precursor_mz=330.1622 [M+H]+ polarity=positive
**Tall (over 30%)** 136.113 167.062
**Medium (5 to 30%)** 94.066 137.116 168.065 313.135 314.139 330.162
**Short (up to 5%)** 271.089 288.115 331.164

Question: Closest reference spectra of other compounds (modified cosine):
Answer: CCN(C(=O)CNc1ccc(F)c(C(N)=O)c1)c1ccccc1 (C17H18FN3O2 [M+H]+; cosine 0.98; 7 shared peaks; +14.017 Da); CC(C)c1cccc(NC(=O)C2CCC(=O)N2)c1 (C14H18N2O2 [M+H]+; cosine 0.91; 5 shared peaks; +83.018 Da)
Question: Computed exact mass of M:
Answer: 329.1540
Question: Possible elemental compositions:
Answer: C13H23F4N3S (+0.1 ppm), C18H20FN3O2 (+2.9 ppm), C14H26ClF2NO3 (-6.1 ppm), C15H24FN3O2S (-7.3 ppm), C13H23N5O3S (+8.4 ppm); 41 CHNOPSFCl formulas within 10 ppm
Question: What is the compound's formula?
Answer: C18H20FN3O2
Question: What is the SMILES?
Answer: CC(C)N(C(=O)CNc1ccc(F)c(C(N)=O)c1)c1ccccc1
Question: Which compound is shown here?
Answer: 2-fluoro-5-({[phenyl(propan-2-yl)carbamoyl]methyl}amino)benzamide
Question: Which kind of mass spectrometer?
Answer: Bruker timsTOF Pro 2
Question: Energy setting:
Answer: 20 eV
Question: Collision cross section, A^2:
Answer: 173.3
